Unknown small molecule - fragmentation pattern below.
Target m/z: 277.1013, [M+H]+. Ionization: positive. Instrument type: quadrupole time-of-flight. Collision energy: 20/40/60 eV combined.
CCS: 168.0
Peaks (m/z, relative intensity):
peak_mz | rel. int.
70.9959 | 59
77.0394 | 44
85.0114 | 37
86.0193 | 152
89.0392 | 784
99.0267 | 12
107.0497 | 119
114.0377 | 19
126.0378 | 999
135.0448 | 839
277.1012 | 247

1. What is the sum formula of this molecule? C14H16N2O2S
2. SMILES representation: Cc1nc(CNC(=O)c2cccc(CO)c2)sc1C
